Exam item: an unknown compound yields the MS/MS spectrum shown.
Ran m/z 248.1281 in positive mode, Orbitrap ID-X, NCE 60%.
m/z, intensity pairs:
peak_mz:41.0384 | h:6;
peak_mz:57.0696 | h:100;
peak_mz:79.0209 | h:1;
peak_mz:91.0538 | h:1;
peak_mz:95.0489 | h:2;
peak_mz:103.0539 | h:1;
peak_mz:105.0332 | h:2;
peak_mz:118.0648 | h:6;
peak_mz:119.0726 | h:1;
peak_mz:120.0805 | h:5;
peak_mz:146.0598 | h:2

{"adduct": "[M+H]+", "fragments": "120.0805 C8H10N+, 118.0648 C8H8N+, 57.0696 C4H9+, 41.0384 C3H5+", "formula": "C14H17NO3", "groups": "carboxylic acid; amide; benzene ring", "smiles": "CC(C)(C)C(=O)N1CCc2cc(C(=O)O)ccc21", "name": "1-(2,2-dimethylpropanoyl)-2,3-dihydro-1H-indole-5-carboxylic acid"}
